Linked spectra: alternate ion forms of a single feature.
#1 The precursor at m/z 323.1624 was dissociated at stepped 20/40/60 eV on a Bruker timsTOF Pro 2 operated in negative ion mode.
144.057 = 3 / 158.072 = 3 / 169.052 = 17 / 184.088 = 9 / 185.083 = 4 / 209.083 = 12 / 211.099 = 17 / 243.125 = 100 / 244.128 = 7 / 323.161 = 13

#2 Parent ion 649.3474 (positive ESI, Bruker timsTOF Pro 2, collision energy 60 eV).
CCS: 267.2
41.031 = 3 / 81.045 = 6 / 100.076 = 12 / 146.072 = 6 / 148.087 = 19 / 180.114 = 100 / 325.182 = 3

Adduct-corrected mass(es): 324.1697 from 323.1624 as [M-H]-; 324.1701 from 649.3474 as [2M+H]+.
Best-fit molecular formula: C17H20N6O
Which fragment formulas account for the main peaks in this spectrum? from the [M-H]- precursor, 243.125 C13H15N4O-, 211.099 C12H11N4-, 209.083 C12H9N4-, 184.088 C11H10N3-, 169.052 C9H5N4-
Give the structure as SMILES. COC1CC(c2nc(-c3cccnc3)c[nH]2)N(Cc2ccn[nH]2)C1
Assigned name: 3-{2-[(2S,4R)-4-methoxy-1-[(1H-pyrazol-5-yl)methyl]pyrrolidin-2-yl]-1H-imidazol-4-yl}pyridine
